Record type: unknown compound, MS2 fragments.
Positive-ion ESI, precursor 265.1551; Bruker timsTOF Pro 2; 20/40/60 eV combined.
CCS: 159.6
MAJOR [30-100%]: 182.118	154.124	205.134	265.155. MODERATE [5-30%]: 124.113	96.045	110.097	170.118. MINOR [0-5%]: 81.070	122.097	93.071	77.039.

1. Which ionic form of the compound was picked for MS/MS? [M+H]+
2. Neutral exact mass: 264.1474
3. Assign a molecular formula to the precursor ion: C14H21N2O3+
4. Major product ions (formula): 205.134 C12H17N2O+, 182.118 C10H16NO2+, 154.124 C9H16NO+, 124.113 C8H14N+, 96.045 C5H6NO+
5. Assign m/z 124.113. C8H14N+
6. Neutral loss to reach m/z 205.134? C2H4O2
7. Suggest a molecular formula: C14H20N2O3
8. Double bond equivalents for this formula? 6
9. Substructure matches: ester, methoxy, tertiary amine, pyrrolidine
10. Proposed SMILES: COC(=O)C1C2CCCC2CN1Cc1ncc(C)o1
